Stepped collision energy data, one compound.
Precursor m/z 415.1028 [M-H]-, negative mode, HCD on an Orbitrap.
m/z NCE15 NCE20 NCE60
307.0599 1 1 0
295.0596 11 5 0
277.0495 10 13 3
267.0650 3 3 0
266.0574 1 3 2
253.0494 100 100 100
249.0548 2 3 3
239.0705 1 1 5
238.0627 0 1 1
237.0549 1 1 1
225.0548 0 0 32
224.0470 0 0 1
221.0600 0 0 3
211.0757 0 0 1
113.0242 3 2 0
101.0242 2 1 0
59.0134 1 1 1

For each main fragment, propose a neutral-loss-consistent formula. 295.0596 C17H11O5-; 277.0495 C17H9O4-; 253.0494 C15H9O4-; 225.0548 C14H9O3-. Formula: C21H20O9. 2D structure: c12c(O)cccc1C(=O)c1cc(C)cc(OC3OC(CO)C(O)C(O)C3O)c1C2=O. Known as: Chrysophanein.
